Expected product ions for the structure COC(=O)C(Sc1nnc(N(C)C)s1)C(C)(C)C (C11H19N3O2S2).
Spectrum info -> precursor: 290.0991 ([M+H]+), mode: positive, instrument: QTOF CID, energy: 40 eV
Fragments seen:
Large [above 30% of base peak]: 162.0162 [C4H8N3S2+]. Medium [5-30%]: 88.0220; 202.0114 [C6H8N3OS2+]; 128.0286 [C4H6N3S+]; 104.0408. Small [below 5%]: 73.0655; 71.0608; 103.0330.
CCS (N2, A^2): 161.5
